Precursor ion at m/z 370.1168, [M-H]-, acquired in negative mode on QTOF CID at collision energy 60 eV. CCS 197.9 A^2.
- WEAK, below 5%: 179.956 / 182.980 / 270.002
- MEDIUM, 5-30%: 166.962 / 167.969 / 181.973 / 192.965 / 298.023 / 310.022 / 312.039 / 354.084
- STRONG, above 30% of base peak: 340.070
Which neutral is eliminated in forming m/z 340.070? C2H6. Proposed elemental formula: C18H21N5S2. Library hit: 2-(methylsulfanyl)-N-{1-[3-(pyrrolidin-1-yl)phenyl]ethyl}-[1,3]thiazolo[4,5-d]pyrimidin-7-amine. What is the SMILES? CSc1nc2ncnc(NC(C)c3cccc(N4CCCC4)c3)c2s1.
